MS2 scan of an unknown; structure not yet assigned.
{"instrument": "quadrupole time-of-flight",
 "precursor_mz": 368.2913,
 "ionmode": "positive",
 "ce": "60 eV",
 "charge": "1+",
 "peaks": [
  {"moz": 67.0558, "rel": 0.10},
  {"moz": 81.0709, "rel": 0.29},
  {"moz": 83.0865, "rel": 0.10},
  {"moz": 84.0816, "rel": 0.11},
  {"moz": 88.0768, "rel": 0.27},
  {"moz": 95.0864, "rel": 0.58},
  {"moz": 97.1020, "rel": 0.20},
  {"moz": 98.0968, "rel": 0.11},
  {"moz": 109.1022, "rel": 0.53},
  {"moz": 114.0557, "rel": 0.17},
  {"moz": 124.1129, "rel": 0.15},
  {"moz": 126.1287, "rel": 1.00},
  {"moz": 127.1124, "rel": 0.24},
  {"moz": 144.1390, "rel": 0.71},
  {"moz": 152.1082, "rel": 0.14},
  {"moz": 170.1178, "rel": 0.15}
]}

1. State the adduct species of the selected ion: [M+H]+
2. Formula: C20H37N3O3
3. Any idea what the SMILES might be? CCCC1(CO)CCN(C(=O)NCC2(N3CCOCC3)CCCCC2)C1
